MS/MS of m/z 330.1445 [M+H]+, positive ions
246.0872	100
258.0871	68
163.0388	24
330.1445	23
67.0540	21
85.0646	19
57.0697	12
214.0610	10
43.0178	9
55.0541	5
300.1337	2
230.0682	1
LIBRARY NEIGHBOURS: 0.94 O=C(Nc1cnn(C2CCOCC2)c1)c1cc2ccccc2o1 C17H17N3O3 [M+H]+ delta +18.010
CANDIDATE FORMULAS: C14H23ClF3NO2 (+0.9 ppm), C17H19N3O4 (-1.0 ppm), C12H28ClN3OS2 (+3.0 ppm), C10H25ClN5O3P (-3.4 ppm), C11H28N3O2PS2 (+3.5 ppm); 23 CHNOPSFCl formulas within 5 ppm
FORMULA: C17H19N3O4
GROUPS: ester; amide; methoxy; benzene ring; pyrazole
SMILES: COC(=O)c1ccc(C(=O)Nc2cnn(C3CCOCC3)c2)cc1
INSTRUMENT: Orbitrap ID-X
COLLISION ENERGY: NCE 30%
